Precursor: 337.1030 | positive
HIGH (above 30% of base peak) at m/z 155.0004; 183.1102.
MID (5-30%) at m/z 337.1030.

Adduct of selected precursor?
[M+H]+
Proposed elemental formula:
C13H16ClF3N4O
Determine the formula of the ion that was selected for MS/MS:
C13H17ClF3N4O+
Assign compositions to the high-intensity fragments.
183.1102 C7H14F3N2+, 155.0004 C6H4ClN2O+
The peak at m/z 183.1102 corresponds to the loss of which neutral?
C6H3ClN2O
Write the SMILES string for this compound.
n1cc(Cl)cc(NC(=O)NCC2CCN(CC(F)(F)F)C2)c1
Instrument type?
Orbitrap ID-X
Energy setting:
15% (normalized)
